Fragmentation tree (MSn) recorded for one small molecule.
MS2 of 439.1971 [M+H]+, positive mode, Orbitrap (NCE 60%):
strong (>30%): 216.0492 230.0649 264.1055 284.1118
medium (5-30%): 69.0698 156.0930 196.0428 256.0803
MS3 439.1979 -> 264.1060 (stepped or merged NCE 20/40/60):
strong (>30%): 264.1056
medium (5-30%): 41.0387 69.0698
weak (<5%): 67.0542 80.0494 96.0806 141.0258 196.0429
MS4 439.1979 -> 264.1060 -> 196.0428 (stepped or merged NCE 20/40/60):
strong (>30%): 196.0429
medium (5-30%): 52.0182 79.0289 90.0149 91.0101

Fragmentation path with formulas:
C19H23F4N8+ -(C7H11F2N3)-> C12H12F2N5+ -(C5H8)-> C7H4F2N5+
FORMULA: C19H22F4N8
SMILES: CCc1ncnc(N(C)CC2CCN(c3ccc4nnc(C(F)(F)F)n4n3)CC2)c1F
